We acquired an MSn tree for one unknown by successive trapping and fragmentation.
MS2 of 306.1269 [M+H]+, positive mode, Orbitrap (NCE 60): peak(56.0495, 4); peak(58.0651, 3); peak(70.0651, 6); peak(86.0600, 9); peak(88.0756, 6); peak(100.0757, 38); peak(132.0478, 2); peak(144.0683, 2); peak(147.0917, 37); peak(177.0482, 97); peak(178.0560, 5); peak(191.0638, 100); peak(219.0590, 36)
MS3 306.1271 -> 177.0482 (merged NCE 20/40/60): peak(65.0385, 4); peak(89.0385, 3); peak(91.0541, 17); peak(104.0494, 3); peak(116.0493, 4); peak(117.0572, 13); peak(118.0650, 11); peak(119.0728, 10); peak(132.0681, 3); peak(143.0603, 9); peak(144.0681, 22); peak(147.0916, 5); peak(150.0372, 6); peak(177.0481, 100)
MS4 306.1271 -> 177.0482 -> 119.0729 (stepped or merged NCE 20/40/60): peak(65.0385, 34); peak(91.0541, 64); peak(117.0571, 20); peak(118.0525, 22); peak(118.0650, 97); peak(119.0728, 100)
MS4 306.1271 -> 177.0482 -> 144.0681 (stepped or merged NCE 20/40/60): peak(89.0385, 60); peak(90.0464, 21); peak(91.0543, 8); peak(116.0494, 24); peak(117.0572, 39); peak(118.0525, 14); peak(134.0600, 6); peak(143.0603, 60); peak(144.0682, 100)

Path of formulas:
C15H20N3O2S+ -(C6H11NO2)-> C9H9N2S+ -(HS)-> C9H8N2+
Question: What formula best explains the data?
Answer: C15H19N3O2S
Question: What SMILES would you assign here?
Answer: Cc1ccc2[nH]c(SCC(=O)N3CCOCC3)nc2c1C
